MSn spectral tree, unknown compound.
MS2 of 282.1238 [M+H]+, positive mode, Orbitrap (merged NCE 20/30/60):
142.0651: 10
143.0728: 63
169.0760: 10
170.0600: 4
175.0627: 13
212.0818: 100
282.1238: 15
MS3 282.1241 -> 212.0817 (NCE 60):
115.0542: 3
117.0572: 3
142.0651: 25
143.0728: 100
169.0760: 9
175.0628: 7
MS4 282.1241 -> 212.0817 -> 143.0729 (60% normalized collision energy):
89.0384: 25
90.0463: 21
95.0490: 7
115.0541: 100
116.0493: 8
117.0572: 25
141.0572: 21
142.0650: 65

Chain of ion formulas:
C16H16N3O2+ -(C4H6O)-> C12H10N3O+ -(C2HN2O)-> C10H9N+
Formula: C16H15N3O2
Smiles: c1cnc2ccc(-c3nc(C4CCCO4)no3)cc2c1C
